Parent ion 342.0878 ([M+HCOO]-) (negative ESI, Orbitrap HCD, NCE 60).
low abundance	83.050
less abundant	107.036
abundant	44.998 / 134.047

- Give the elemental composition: C11H15N5O3S
- State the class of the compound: Nucleosides, nucleotides, and analogues > 5-deoxyribonucleosides > 5-deoxy-5-thionucleosides
- Molecular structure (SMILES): CSCC1OC(n2cnc3c(N)ncnc32)C(O)C1O
- Best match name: 2-(6-aminopurin-9-yl)-5-(methylsulfanylmethyl)oxolane-3,4-diol
- Which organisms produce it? Homo sapiens, Ephedra distachya, Arabidopsis thaliana
